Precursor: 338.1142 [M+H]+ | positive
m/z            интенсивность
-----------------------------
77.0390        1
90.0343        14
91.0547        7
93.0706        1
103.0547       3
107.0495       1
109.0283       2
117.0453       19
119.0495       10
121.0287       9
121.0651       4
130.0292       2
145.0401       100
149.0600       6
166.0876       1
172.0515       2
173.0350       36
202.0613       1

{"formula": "C18H15N3O4", "fragments": "173.0350 C9H5N2O2+; 145.0401 C8H5N2O+; 121.0287 C7H5O2+; 119.0495 C8H7O+; 117.0453 C7H5N2+", "groups": "amide; benzene ring", "smiles": "O=C(NCC1COc2ccccc2O1)c1n[nH]c(=O)c2ccccc12", "instrument": "Bruker timsTOF Pro 2", "collision_energy": "40 eV", "ccs": "171.1"}
